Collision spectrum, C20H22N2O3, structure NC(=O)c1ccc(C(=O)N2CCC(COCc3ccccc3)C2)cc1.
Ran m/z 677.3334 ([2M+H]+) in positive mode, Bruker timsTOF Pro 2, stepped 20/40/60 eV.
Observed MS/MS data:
91.0543 68
148.0398 6
232.0980 7
247.1077 4
339.1704 100
CCS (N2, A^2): 255.9
